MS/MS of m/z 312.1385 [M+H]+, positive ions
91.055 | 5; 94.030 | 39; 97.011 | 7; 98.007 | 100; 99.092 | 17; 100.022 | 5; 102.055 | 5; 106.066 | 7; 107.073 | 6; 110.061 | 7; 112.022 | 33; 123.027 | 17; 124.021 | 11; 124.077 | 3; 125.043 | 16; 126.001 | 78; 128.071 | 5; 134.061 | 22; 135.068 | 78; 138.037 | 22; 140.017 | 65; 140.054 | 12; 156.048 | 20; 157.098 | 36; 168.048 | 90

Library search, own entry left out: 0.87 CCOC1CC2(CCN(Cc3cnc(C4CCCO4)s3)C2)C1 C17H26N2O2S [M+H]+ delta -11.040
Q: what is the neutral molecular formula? C14H21N3O3S
SMILES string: N1(Cc2cnc(C3CCCO3)s2)CCN(C(=O)CO)CC1
Instrument: Bruker timsTOF Pro 2
CE: 40 eV
CCS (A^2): 179.7
